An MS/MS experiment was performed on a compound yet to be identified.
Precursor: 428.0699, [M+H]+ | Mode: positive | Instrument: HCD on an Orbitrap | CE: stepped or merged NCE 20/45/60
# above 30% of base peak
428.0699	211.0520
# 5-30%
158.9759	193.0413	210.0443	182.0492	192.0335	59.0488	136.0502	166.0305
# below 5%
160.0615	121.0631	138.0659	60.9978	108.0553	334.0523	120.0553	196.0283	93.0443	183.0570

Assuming [M+H]+, subtracting the adduct gives 428.0699 - 1.0073 = 427.0626 Da for the neutral.
With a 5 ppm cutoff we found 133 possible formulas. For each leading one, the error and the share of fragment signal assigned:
C15H14F5N3O4S +0.2 ppm, 100%
C11H13F4N9OS2 +1.3 ppm, 100%
C17H19Cl2N5O2S -2.4 ppm, 100%
Spectrum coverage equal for C17H19Cl2N5O2S and C15H14F5N3O4S. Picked C17H19Cl2N5O2S, -2.4 ppm, RDBE 10.
Diagnostic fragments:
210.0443 C7H8N5OS+, loss of C10H12Cl2O
192.0335 C7H6N5S+, loss of C10H14Cl2O2
182.0492 C6H8N5S+, loss of C11H12Cl2O2
160.0615 C7H6N5+, loss of C10H14Cl2O2S
158.9759 C7H5Cl2+, loss of C10H15N5O2S
59.0488 C3H7O+, loss of C14H13Cl2N5OS
Formula C17H19Cl2N5O2S - structure COCCn1c(SCc2ccc(Cl)cc2Cl)nnc1-c1cn(C)nc1OC.
